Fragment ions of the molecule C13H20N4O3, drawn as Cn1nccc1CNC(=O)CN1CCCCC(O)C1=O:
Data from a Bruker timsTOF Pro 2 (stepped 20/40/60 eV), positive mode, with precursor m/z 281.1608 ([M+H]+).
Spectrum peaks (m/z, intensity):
strong (>30%): 95.061 114.092 142.087 170.082
medium (5-30%): 70.066 85.065 281.162
Ion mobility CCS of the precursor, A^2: 165.6
